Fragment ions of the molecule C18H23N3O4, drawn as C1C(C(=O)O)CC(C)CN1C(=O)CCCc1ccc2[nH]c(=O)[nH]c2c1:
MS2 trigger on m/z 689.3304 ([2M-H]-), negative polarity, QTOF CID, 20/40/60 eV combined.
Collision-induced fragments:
>30%: 344.1628. 5-30%: 201.0674 300.1718 142.0875.
CCS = 247.9
